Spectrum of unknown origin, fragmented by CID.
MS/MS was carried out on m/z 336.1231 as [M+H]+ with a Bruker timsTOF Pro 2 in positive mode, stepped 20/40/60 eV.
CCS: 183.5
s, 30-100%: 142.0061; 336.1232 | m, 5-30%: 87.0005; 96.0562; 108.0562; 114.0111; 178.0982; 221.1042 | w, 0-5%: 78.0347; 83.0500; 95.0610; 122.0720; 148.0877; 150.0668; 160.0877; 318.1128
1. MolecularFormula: C15H18ClN5O2
2. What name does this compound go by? 4-chloro-1-methyl-N-[(3S,4S)-3-[(pyrimidin-4-yl)amino]oxan-4-yl]-1H-pyrrole-2-carboxamide
3. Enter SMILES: c1(NC2COCCC2NC(=O)c2cc(Cl)cn2C)ccncn1
